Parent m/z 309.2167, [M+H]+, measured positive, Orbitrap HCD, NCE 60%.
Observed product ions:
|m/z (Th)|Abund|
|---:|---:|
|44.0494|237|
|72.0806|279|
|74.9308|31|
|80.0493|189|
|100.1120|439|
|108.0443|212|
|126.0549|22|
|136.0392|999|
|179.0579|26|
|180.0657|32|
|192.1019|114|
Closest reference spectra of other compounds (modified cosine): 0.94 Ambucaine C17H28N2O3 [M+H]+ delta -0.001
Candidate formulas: C17H28N2O3 (-1.8 ppm), C10H25FN8O2 (+3.2 ppm), C17H31ClF2 (+3.9 ppm), C10H28N8OS (-4.1 ppm); 7 CHNOPSFCl formulas within 5 ppm
Molecular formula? C17H28N2O3
What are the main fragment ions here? 136.0392 C7H6NO2+; 100.1120 C6H14N+; 72.0806 C4H10N+
What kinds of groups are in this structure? ester; tertiary amine; aniline nitrogen; benzene ring
Putative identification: Oxybuprocaine
Which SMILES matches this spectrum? CCCCOc1cc(C(=O)OCCN(CC)CC)ccc1N
